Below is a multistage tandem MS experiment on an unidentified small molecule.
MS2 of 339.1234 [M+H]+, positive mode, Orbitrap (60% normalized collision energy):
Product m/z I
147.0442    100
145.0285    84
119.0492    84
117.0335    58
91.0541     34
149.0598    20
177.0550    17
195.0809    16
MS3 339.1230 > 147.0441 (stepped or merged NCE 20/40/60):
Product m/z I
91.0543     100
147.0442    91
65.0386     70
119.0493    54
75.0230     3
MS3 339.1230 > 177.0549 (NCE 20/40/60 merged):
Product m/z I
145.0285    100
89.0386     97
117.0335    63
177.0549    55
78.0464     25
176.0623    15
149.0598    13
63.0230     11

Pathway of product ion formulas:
C20H19O5+ -(C11H12O3)-> C9H7O2+
C20H19O5+ -(C10H10O2)-> C10H9O3+
1. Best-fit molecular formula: C20H18O5
2. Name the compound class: Diarylheptanoids / Linear diarylheptanoids
3. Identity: Demethoxycurcumin
4. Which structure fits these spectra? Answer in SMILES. COc1cc(C=CC(=O)CC(=O)C=Cc2ccc(O)cc2)ccc1O
5. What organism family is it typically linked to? Zingiberaceae
